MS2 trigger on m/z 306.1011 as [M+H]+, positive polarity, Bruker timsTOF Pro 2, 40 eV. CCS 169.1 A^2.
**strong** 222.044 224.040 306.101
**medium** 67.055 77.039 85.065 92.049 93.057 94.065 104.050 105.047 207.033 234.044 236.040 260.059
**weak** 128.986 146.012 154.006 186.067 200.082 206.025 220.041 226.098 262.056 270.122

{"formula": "C15H16ClN3O2", "smiles": "O=c1c(Cl)c(NCC2CCCO2)cnn1-c1ccccc1"}
